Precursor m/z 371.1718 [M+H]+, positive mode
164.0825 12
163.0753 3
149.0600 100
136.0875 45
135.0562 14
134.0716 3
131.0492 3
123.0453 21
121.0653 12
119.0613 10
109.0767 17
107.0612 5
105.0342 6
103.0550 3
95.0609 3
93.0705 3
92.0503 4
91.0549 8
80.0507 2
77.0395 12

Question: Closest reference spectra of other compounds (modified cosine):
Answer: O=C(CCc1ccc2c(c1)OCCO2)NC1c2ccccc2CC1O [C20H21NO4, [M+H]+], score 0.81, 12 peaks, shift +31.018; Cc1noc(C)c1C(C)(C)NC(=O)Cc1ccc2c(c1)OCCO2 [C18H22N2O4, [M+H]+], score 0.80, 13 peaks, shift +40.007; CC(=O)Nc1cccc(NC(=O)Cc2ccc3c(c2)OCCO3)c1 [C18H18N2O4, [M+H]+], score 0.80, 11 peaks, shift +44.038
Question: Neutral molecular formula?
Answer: C19H22N4O4
Question: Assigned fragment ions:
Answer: 149.0600 C9H9O2+, 136.0875 C7H10N3+, 123.0453 C7H7O2+
Question: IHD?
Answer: 11
Question: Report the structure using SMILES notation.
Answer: Cn1ncc2c1CCN(C(=O)CCc1ccc3c(c1)OCCO3)C2C(N)=O
Question: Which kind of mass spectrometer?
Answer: Bruker timsTOF Pro 2
Question: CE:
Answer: 60 eV
Question: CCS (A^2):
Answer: 180.7
